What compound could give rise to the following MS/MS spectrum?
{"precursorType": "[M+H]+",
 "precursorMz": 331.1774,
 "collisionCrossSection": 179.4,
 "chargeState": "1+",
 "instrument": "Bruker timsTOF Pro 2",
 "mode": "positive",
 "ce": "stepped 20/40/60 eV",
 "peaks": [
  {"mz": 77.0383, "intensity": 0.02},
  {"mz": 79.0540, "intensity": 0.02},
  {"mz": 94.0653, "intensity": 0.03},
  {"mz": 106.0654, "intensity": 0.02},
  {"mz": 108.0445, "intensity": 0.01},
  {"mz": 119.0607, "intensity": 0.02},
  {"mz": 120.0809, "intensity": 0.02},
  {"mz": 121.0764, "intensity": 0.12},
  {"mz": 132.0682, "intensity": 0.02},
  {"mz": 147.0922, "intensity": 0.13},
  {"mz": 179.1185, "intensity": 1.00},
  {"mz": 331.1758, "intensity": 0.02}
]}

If [M+H]+ is correct, the neutral compound is 331.1774 - 1.0073 = 330.1701 Da.
Of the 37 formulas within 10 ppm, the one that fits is C17H22N4O3 (+2.8 ppm, RDBE 9).
Candidate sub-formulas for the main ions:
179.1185 C10H15N2O+, loss of C7H8N2O2
147.0922 C9H11N2+, loss of C8H12N2O3
121.0764 C7H9N2+, loss of C10H14N2O3
94.0653 C6H8N+, loss of C11H15N3O3
Note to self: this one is C1CCC(NC(=O)c2cc(OC)ccn2)c2nn(CCOC)cc21, C17H22N4O3.
Stereochemical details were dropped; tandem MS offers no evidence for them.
